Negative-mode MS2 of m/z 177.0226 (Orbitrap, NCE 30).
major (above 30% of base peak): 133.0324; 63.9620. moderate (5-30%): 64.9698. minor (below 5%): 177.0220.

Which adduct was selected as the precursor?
[M-H]-
Which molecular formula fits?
C6H10O4S
Formula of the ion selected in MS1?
C6H9O4S-
Formula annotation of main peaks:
133.0324 C5H9O2S-, 64.9698 HO2S-, 63.9620 O2S-
What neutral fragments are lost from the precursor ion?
CO2 (carbon dioxide) to 133.0324
Predicted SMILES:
O=C(O)C1CCCS(=O)(=O)C1
